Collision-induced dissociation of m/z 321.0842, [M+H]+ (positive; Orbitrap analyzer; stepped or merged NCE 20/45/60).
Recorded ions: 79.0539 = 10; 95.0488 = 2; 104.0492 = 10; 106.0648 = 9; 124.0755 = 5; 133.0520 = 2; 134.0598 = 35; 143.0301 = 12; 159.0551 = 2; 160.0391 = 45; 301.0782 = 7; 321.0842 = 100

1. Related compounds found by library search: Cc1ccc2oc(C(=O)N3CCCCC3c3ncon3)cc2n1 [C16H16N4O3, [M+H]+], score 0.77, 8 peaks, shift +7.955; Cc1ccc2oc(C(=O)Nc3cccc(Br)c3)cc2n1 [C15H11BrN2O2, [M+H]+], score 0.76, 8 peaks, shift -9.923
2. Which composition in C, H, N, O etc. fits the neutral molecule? C16H11F3N2O2
3. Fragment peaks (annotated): 160.0391 C9H6NO2+; 134.0598 C8H8NO+; 106.0648 C7H8N+; 104.0492 C7H6N+; 79.0539 C6H7+
4. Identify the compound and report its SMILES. Cc1ccc2oc(C(=O)Nc3ccc(C(F)(F)F)cc3)cc2n1
